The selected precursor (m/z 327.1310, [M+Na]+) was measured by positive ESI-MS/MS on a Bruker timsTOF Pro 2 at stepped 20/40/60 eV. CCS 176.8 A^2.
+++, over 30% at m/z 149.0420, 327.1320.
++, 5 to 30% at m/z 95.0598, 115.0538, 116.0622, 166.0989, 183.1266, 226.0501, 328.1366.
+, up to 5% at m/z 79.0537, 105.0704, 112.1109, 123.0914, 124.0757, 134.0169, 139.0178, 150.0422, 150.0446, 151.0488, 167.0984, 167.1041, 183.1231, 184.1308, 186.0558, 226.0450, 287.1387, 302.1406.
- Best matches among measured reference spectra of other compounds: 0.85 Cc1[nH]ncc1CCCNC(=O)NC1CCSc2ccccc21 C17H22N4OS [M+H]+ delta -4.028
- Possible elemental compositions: C16H20N2O4 (-1.7 ppm), C8H22ClFN6O3 (-2.7 ppm), C8H21FN4O7 (+7.7 ppm), C14H17FN6O (-9.9 ppm); 31 CHNOPSFCl formulas within 10 ppm
- Best-fit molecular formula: C16H20N2O4
- Looking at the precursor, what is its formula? C16H20N2NaO4+
- Exercise: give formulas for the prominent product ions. 149.0420 C6H8NNaO2+, 95.0598 C5H7N2+
- Which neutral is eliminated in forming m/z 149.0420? C10H12NO2
- SMILES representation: COCC(O)CN(C)C(=O)c1ncoc1-c1ccc(C)cc1
